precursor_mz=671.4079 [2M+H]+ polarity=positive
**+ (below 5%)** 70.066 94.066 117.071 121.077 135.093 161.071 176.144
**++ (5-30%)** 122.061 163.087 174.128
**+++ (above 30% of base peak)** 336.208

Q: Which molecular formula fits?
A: C21H25N3O
Q: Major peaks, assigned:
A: 336.208 C21H26N3O+, 174.128 C12H16N+, 163.087 C9H11N2O+, 122.061 C7H8NO+, 121.077 C7H9N2+
Q: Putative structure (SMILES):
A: Cc1ncc(C(=O)N2CCC(c3ccccc3)CC2C)c(C2CC2)n1
Q: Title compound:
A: 4-cyclopropyl-2-methyl-5-(2-methyl-4-phenylpiperidine-1-carbonyl)pyrimidine
Q: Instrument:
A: Bruker timsTOF Pro 2
Q: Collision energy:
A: 60 eV
Q: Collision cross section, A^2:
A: 276.1
